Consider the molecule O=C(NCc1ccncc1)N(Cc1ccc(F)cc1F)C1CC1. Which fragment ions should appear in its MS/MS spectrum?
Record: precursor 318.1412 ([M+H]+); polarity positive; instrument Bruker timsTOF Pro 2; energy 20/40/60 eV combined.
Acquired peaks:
S [> 30 %] at m/z 127.0364 [C7H5F2+], 135.0561 [C7H7N2O+], 318.1420 [C17H18F2N3O+].
M [5–30 %] at m/z 93.0585, 107.0613, 184.0941 [C10H12F2N+].
W [≤ 5 %] at m/z 80.0507, 92.0506.
CCS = 175.4
